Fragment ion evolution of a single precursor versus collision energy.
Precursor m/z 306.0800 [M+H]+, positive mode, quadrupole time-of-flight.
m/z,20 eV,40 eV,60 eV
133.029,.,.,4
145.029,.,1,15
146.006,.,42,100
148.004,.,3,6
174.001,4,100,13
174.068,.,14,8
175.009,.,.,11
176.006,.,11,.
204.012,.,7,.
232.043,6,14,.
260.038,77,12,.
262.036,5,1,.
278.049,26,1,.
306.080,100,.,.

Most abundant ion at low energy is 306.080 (C15H16NO4S+); at high energy it is 146.006 (C8H4NS+).
- What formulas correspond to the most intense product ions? 278.049 C13H12NO4S+, 260.038 C13H10NO3S+, 232.043 C12H10NO2S+, 175.009 C9H5NOS+, 174.001 C9H4NOS+, 146.006 C8H4NS+
- Based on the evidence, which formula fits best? C15H15NO4S
- Translate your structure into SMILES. CCOC(=O)c1nc(-c2ccc3c(c2)OCCCO3)cs1
